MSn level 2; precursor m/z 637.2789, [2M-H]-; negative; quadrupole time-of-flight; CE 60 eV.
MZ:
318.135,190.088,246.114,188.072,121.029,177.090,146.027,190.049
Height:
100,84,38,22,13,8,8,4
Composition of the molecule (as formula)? C17H21NO5. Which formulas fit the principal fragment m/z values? 318.135 C17H20NO5-; 246.114 C14H16NO3-; 190.088 C11H12NO2-. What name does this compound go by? 1-{3-[(oxolan-2-yl)methoxy]benzoyl}pyrrolidine-2-carboxylic acid. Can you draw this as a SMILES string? O=C(O)C1CCCN1C(=O)c1cccc(OCC2CCCO2)c1.
